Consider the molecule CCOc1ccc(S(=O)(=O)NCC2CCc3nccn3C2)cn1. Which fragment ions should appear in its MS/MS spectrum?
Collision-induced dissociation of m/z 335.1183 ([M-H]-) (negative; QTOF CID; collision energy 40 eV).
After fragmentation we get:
medium (5 to 30%): m/z 109.0175, 121.0771 [C7H9N2-], 122.0608 [C7H8NO-], 140.9882
tall (over 30%): m/z 121.0412, 156.9838, 173.0023 [C5H5N2O3S-], 185.0028 [C6H5N2O3S-], 186.0236 [C7H8NO3S-], 201.0341 [C7H9N2O3S-], 307.0876 [C13H15N4O3S-], 335.1189 [C15H19N4O3S-]
